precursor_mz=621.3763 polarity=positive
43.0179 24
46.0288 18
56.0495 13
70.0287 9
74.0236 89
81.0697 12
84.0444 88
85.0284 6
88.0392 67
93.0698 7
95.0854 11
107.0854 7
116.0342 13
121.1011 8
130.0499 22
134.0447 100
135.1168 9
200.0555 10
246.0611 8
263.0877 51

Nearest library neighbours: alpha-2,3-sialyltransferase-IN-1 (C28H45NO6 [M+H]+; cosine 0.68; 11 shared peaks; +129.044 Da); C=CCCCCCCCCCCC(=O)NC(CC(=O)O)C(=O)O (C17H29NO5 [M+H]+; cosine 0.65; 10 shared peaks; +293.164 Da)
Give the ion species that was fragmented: [M+H]+
Best-fit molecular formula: C33H52N2O9
Structural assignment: CC(CCC(=O)O)C1CCC2C3CCC4CC(OC(=O)C(CC(=O)O)NC(=O)CCC(N)C(=O)O)CCC4(C)C3CCC12C
Chemical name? GSTO-IN-2
MS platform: Orbitrap ID-X, MSn scans merged into one pseudo-MS2
CE: stepped or merged NCE 20/30/40/60
